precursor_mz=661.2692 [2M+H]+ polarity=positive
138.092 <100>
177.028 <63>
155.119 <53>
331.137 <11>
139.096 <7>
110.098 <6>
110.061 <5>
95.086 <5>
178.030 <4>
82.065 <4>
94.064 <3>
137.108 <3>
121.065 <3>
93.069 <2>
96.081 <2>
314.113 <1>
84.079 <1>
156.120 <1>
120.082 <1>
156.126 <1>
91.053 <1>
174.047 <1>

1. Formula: C14H17F3N4O2
2. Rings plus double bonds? 7
3. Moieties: amide; lactam; pyrazole; trifluoromethyl
4. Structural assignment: Cc1[nH]nc(C(F)(F)F)c1C(=O)NC1CCC(=O)NC12CCC2
5. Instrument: Bruker timsTOF Pro 2
6. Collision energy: 60 eV
7. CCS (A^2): 241.0
